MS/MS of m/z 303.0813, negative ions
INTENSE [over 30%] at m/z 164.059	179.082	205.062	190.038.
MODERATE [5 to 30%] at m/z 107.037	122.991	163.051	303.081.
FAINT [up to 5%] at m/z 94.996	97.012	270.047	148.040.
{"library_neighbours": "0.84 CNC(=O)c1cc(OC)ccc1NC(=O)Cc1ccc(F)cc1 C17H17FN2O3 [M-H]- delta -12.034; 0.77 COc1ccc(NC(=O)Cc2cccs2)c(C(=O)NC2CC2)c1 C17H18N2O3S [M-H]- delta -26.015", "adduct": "[M-H]-", "formula": "C15H16N2O3S", "fragments": "205.062 C10H9N2O3-, 190.038 C9H6N2O3-, 179.082 C9H11N2O2-, 164.059 C8H8N2O2-, 122.991 C6H3OS-", "smiles": "CNC(=O)c1cc(OC)ccc1NC(=O)Cc1cccs1", "instrument": "Bruker timsTOF Pro 2", "collision_energy": "20/40/60 eV combined", "ccs": "173.3"}
